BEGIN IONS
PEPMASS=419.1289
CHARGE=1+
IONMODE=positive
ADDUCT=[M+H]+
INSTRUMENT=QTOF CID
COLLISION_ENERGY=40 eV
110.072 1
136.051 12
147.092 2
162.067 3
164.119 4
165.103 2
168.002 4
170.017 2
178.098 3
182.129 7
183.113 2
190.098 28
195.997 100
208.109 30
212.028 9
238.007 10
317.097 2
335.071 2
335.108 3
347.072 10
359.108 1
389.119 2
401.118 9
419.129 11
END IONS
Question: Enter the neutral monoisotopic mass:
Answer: 418.1208
Question: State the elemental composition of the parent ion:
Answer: C20H21ClFN4O3+
Question: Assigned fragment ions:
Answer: 347.072 C16H13ClFN4O2+; 238.007 C11H6ClFNO2+; 195.997 C9H4ClFNO+
Question: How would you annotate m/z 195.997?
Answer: C9H4ClFNO+
Question: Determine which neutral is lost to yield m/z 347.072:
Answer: C4H8O
Question: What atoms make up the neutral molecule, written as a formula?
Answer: C20H20ClFN4O3
Question: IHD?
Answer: 12
Question: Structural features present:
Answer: amide; benzene ring; pyrazole; aryl fluoride; aryl chloride
Question: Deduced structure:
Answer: Cc1onc(-c2c(F)cccc2Cl)c1C(=O)Nc1cc(C2CCCOC2)nn1C
